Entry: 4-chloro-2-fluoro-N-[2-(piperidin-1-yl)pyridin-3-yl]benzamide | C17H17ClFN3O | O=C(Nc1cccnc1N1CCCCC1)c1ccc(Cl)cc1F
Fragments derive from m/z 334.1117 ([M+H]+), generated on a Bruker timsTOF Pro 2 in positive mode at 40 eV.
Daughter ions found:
156.986 (999), 172.087 (204), 176.119 (119), 148.088 (56), 128.991 (44), 174.101 (37), 121.076 (32)
CCS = 177.1
